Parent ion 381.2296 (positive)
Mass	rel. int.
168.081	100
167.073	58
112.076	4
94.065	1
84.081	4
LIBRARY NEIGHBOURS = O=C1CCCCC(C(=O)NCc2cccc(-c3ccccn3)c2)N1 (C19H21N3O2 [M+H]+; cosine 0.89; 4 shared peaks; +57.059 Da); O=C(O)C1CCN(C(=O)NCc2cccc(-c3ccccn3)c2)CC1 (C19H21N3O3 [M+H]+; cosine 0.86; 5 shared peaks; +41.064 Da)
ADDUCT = [M+H]+
NEUTRAL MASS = 380.2212
FORMULA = C22H28N4O2
DIAGNOSTIC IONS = 84.081 = tetrahydropyridinium (piperidine type)
SMILES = c1ccc(C(NC(=O)C2CCN(C(=O)NC(C)C)CC2)c2ccccn2)cc1
INSTRUMENT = Bruker timsTOF Pro 2
COLLISION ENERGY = 60 eV
CCS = 191.4
